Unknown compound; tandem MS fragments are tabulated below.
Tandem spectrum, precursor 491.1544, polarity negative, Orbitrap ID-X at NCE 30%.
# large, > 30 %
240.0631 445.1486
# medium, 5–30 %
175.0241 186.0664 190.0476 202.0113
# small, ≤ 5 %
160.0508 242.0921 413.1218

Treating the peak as [M+HCOO]- leaves a neutral of 491.1544 - 44.9982 = 446.1562 Da.
Formula: C22H21F3N4O3, -0.8 ppm, RDBE 13 (one of 119 candidates at 5 ppm).
Can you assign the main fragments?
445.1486 C22H20F3N4O3-, loss of formic acid from the adduct (CH2O2)
186.0664 C10H8N3O-, loss of C13H14F3NO4
Result: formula C22H21F3N4O3, SMILES COc1ccc(C(F)(F)F)cc1NC(=O)C1CCCN(c2ccc(-c3ccco3)nn2)C1
